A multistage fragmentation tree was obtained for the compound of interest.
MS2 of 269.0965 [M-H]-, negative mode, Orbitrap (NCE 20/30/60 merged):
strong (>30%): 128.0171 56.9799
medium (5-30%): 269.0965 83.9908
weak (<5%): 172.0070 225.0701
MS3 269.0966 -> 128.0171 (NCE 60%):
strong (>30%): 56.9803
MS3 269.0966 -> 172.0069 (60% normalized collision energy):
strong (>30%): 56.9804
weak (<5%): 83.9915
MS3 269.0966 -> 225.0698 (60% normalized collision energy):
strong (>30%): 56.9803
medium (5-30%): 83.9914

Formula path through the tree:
C12H17N2O3S- -(C7H11NO2)-> C5H6NOS-
C12H17N2O3S- -(C2H4O)-> C10H13N2O2S-
{"formula": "C12H18N2O3S", "smiles": "CC(O)c1ncc(C(=O)NC2(C)CCOCC2)s1"}
